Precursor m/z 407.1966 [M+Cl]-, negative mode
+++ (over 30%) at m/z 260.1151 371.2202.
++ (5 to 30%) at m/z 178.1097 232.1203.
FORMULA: C19H28N6O2
FRAGMENTS: 371.2202 C19H27N6O2-, 260.1151 C12H14N5O2-, 232.1203 C11H14N5O-, 178.1097 C8H12N5-
NEUTRAL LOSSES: ClH (hydrogen chloride) to 371.2202
GROUPS: amide; lactam; secondary amine; piperazine; pyrimidine
SMILES: O=C(Nc1cnc(N2CCNCC2)nc1)C1CC(=O)N(C2CCCCC2)C1
INSTRUMENT: Orbitrap ID-X, MSn scans merged into one pseudo-MS2
COLLISION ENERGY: NCE 15/20/40/60 merged
